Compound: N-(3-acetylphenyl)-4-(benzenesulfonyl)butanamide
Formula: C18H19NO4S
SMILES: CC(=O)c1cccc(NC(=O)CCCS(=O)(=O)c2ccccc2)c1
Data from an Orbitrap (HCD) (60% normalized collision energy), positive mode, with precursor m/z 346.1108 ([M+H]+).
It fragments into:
m/z (Th) | Rel. Int.
77.0383 | 12
91.0539 | 10
95.0488 | 94
125.0053 | 34
134.0962 | 14
141.0002 | 100
183.0474 | 43
